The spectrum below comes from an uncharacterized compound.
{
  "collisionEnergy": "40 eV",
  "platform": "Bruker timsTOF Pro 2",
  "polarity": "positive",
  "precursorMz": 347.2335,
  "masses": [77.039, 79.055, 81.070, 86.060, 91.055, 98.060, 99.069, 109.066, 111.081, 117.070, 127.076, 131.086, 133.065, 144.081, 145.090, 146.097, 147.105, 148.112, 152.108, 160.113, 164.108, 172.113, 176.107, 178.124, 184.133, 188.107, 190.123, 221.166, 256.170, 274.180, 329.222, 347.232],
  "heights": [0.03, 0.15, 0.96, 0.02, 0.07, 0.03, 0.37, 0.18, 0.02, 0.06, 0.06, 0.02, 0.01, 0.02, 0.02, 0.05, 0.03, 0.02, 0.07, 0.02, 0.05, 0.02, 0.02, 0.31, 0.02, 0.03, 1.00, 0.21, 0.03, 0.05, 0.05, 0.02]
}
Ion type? [M+H]+. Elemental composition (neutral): C20H30N2O3. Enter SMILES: CN(CC1OCCN(C)C1c1ccccc1)C(=O)C1CCC(O)CC1.
